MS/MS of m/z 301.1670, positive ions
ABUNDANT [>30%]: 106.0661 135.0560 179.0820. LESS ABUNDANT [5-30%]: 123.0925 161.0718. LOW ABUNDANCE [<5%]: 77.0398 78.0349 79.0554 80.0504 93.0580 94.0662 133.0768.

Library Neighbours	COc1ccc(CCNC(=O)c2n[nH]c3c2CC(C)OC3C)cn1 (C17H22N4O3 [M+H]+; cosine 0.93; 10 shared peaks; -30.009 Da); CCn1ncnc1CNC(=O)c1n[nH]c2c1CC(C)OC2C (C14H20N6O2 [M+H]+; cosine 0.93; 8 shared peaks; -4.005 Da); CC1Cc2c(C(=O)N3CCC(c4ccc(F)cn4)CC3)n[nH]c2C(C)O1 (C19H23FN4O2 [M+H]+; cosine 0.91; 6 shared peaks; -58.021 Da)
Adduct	[M+H]+
Formula	C16H20N4O2
Precursor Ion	C16H21N4O2+
Fragments	179.0820 C9H11N2O2+, 135.0560 C7H7N2O+, 106.0661 C7H8N+
Smiles	CC1Cc2c(C(=O)NCCc3cccnc3)n[nH]c2C(C)O1
Name	rac-(5R,7S)-5,7-dimethyl-N-[2-(pyridin-3-yl)ethyl]-1H,4H,5H,7H-pyrano[3,4-c]pyrazole-3-carboxamide
Instrument	Bruker timsTOF Pro 2
Collision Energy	40 eV
Ccs	176.6
